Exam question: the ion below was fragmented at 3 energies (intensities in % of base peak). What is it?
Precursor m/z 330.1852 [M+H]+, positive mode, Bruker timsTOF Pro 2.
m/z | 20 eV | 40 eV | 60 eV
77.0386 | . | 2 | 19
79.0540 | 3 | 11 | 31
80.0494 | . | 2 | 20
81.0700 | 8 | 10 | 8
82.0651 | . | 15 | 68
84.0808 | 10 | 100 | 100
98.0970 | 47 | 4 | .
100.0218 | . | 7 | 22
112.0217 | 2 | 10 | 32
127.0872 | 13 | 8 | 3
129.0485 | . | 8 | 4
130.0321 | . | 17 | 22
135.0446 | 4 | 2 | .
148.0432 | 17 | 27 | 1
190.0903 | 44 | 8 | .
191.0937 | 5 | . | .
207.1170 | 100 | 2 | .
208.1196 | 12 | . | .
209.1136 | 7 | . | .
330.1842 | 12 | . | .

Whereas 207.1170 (C8H19N2O2S+) is the most intense fragment under gentle conditions, 84.0808 (C5H10N+) prevails under harsh ones.
Major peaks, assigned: 207.1170 C8H19N2O2S+, 190.0903 C8H16NO2S+, 148.0432 C5H10NO2S+, 130.0321 C5H8NOS+, 127.0872 C6H11N2O+, 112.0217 C5H6NS+, 100.0218 C4H6NS+, 98.0970 C6H12N+. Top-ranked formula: C15H27N3O3S. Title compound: 3-(4-methylpent-1-yn-3-yl)-1-[1-(propane-2-sulfonyl)piperidin-4-yl]urea. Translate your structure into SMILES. C#CC(NC(=O)NC1CCN(S(=O)(=O)C(C)C)CC1)C(C)C.
